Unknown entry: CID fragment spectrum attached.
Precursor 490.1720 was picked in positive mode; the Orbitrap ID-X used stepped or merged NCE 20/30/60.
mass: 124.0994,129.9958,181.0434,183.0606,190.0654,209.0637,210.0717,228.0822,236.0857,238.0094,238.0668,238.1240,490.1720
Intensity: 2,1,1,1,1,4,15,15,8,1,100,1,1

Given [M+H]+, one obtains M = 490.1720 - 1.0073 = 489.1647 Da.
formula_candidates=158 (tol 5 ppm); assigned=C26H24FN5O2S; error=+2.6 ppm; rdbe=17
Fragment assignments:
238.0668 C15H9FNO+, loss of C11H16N4OS
236.0857 C11H14N3OS+, loss of C15H11FN2O
210.0717 C14H9FN+, loss of C12H16N4O2S
Bond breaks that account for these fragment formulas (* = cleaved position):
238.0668 *C(=O)c1ccc2c(ccn2-c2ccc(F)cc2)c1
236.0857 *CC(C*)N1CCN(C(=O)c2nccs2)CC1
210.0717 *c1ccc2c(ccn2-c2ccc(F)cc2)c1
Annotation: c12ccc(C(=O)N3CC(N4CCN(C(=O)c5nccs5)CC4)C3)cc1ccn2-c1ccc(F)cc1, C26H24FN5O2S
